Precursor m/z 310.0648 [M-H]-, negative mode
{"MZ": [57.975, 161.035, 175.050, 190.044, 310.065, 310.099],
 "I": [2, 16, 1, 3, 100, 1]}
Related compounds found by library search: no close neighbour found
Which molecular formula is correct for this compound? C16H13N3O2S
Connectivity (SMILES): O=C(Nc1nnc(Cc2ccccc2)s1)c1ccccc1O
Assigned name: N-(5-benzyl-1,3,4-thiadiazol-2-yl)-2-hydroxybenzamide
Which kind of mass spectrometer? Orbitrap ID-X
CE: 20% (normalized)
